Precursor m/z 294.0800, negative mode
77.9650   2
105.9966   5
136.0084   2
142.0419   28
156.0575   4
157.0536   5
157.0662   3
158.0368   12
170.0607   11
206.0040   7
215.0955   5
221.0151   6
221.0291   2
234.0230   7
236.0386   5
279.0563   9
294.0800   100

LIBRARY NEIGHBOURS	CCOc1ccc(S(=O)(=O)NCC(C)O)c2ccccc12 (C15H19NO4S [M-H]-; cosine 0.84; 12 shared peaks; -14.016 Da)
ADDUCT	[M-H]-
FORMULA	C14H17NO4S
NEUTRAL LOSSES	CH3 (a methyl radical) to 279.0563
GROUPS	alcohol, methoxy, sulfonamide, benzene ring
SMILES	COc1ccc(S(=O)(=O)NCCCO)c2ccccc12
INSTRUMENT	Bruker timsTOF Pro 2
COLLISION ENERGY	stepped 20/40/60 eV
CCS	177.7
